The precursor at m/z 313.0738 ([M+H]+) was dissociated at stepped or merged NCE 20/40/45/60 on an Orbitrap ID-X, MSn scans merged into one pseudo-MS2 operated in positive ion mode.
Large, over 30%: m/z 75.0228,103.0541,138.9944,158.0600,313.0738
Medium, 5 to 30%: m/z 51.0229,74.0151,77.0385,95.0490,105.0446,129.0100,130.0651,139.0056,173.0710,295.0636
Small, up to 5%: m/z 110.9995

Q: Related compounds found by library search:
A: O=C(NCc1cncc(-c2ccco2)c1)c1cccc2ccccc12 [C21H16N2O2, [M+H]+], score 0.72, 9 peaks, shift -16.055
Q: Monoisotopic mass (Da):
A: 312.0666
Q: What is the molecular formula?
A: C17H13ClN2O2
Q: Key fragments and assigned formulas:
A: 158.0600 C10H8NO+; 138.9944 C7H4ClO+; 130.0651 C9H8N+; 77.0385 C6H5+; 75.0228 C6H3+
Q: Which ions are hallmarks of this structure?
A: 77.0385 = phenyl
Q: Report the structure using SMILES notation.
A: O=C(NCc1cncc(-c2ccco2)c1)c1cccc(Cl)c1
